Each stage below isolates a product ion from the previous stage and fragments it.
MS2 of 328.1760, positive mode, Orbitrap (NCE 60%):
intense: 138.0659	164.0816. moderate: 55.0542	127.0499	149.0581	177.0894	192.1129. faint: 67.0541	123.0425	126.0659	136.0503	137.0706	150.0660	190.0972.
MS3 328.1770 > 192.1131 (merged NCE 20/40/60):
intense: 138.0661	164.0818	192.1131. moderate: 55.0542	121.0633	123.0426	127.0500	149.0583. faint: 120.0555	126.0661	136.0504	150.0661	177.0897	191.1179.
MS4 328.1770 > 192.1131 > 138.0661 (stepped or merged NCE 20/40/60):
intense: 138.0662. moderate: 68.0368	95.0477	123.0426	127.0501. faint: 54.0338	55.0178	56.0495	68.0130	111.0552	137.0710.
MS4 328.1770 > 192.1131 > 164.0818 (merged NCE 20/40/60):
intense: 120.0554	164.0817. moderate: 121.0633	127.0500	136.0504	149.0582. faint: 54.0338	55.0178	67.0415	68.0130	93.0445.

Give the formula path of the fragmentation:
C17H22N5O2+ -(C7H8N2O)-> C10H14N3O+ -(C4H6)-> C6H8N3O+
C17H22N5O2+ -(C7H8N2O)-> C10H14N3O+ -(C2H4)-> C8H10N3O+
Which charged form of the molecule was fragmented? [M+H]+
Write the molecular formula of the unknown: C17H21N5O2
Which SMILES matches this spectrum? COc1cnc(N2CCC(COc3ccc(C4CC4)nn3)C2)nc1
Compound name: 3-cyclopropyl-6-{[1-(5-methoxypyrimidin-2-yl)pyrrolidin-3-yl]methoxy}pyridazine
